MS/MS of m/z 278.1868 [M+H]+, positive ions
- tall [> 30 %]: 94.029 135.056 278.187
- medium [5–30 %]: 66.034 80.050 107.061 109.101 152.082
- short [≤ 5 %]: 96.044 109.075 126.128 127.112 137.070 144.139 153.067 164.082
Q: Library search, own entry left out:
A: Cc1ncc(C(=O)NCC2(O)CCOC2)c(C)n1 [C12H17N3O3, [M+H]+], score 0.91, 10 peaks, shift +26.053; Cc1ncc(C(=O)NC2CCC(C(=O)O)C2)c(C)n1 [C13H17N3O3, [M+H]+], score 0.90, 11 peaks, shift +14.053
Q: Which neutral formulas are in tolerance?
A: C15H23N3O2 (+1.8 ppm), C12H24FN3O3 (-2.3 ppm), C14H28ClNO2 (-4.8 ppm), C8H20FN9O (+7.4 ppm); 7 CHNOPSFCl formulas within 10 ppm
Q: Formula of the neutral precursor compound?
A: C15H23N3O2
Q: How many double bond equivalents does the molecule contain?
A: 6
Q: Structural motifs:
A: amide, pyrimidine
Q: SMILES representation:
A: Cc1ncc(C(=O)NCC2CCOC2C(C)C)c(C)n1
Q: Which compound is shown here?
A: 2,4-dimethyl-N-{[(2R,3R)-2-(propan-2-yl)oxolan-3-yl]methyl}pyrimidine-5-carboxamide
Q: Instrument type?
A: Bruker timsTOF Pro 2
Q: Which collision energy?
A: stepped 20/40/60 eV
Q: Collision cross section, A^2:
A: 170.4
